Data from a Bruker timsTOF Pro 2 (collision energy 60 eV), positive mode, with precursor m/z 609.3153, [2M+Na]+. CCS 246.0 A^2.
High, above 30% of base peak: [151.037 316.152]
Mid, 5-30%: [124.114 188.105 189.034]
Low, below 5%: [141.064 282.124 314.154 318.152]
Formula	C16H23NO4
Precursor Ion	C32H46N2NaO8+
Groups	carboxylic acid, amide, benzene ring
Smiles	CCC(C)Oc1cccc(NC(=O)CC(C)(C)C(=O)O)c1
